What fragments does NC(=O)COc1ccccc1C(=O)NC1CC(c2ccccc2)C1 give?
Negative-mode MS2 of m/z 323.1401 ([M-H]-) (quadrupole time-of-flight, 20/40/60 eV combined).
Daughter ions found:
92.0512 48
93.0351 13
117.0459 7
136.0406 33
143.0618 13
145.0408 93
159.0555 3
161.0719 23
162.0564 25
265.1348 29
266.1192 28
323.1404 100
Ion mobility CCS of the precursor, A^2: 183.4
